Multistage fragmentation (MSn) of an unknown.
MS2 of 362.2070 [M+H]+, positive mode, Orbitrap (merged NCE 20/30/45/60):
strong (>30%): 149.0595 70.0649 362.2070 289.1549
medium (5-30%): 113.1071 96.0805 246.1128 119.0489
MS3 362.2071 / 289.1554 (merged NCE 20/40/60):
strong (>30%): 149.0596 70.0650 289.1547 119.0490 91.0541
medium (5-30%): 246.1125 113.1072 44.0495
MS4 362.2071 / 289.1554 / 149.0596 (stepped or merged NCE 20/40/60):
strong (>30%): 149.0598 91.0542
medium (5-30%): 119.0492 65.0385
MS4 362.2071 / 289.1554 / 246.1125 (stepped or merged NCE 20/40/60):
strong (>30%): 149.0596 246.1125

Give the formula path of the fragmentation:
C19H28N3O4+, minus C3H7NO gives C16H21N2O3+, minus C7H12N2O gives C9H9O2+
C19H28N3O4+, minus C3H7NO gives C16H21N2O3+, minus C2H5N gives C14H16NO3+
Q: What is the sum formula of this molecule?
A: C19H27N3O4
Q: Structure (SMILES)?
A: CC(C(=O)NC1CCN(CC(=O)N(C)C)CC1)c1ccc2c(c1)OCO2
